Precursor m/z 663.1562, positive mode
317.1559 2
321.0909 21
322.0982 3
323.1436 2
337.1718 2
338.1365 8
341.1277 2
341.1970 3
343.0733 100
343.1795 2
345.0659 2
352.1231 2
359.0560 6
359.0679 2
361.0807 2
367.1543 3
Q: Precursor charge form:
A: [2M+Na]+
Q: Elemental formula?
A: C15H16N2O4S
Q: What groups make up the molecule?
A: ester, amide, lactam, methoxy, thioether, benzene ring
Q: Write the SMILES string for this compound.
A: COC(=O)c1ccc2c(c1)CCN2C(=O)CN1CSCC1=O
Q: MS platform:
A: Bruker timsTOF Pro 2
Q: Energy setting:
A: 20 eV
Q: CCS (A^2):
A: 283.9
